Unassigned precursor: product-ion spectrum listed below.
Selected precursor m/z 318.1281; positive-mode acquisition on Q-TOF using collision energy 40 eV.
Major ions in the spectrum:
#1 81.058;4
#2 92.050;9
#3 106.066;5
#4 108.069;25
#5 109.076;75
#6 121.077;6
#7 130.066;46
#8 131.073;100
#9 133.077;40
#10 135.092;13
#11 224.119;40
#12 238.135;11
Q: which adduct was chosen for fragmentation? [M+H]+. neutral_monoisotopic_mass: 317.1198. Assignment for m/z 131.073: C9H9N+. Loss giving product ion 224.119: C2H6O2S. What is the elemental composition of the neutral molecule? C16H19N3O2S. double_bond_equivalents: 9. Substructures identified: aniline nitrogen, sulfonamide, benzene ring, pyridine. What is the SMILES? Cc1ccnc(N2CCN(S(C)(=O)=O)c3ccccc3C2)c1.
